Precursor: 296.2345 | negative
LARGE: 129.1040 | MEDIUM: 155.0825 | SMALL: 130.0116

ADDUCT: [M-H]-
NEUTRAL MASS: 297.2416
FORMULA: C16H31N3O2
SMILES: C(=O)(NCC1CCCCCCC1)NC(C(N)=O)C(C)(C)C
INSTRUMENT: Bruker timsTOF Pro 2
COLLISION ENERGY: 40 eV
CCS: 179.2
